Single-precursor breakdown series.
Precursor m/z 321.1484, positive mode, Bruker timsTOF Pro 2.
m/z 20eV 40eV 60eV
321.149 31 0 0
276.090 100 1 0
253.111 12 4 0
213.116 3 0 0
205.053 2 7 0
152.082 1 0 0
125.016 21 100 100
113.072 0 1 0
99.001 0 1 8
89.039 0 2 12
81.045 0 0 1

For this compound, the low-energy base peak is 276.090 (C14H15ClN3O+) and the high-energy base peak is 125.016 (C7H6Cl+).
ADDUCT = [M+H]+
FRAGMENTS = 276.090 C14H15ClN3O+, 253.111 C13H18ClN2O+, 125.016 C7H6Cl+, 89.039 C7H5+
FORMULA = C16H21ClN4O
SMILES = c1cnn(CC(=O)N(CCN(C)C)Cc2ccc(Cl)cc2)c1
NAME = N-[(4-chlorophenyl)methyl]-N-[2-(dimethylamino)ethyl]-2-(1H-pyrazol-1-yl)acetamide
